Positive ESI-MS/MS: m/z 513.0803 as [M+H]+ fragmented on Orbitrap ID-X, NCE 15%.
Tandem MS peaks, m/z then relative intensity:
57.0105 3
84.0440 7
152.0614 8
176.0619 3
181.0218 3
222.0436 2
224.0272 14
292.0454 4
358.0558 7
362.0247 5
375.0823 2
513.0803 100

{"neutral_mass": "512.0731", "formula": "C24H16Cl2F2N6O", "rdbe": "18", "groups": "amide, benzene ring, pyridine, pyrazole, aryl fluoride, aryl chloride", "smiles": "CC1=C(C(=O)Nc2cc3cn[nH]c3cc2F)C(c2ccc(Cl)cc2F)N=C(c2ccnc(Cl)c2)N1"}
